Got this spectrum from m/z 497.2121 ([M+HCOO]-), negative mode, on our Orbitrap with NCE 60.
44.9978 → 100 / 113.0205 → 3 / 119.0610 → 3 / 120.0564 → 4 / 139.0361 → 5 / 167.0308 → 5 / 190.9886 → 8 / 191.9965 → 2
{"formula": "C24H26F2N6O", "groups": "amide; benzene ring; pyridine; piperazine; aryl fluoride", "smiles": "CC(NC(=O)CCc1ccc(F)c(F)c1)c1cncc(N2CCN(c3ccccn3)CC2)n1"}
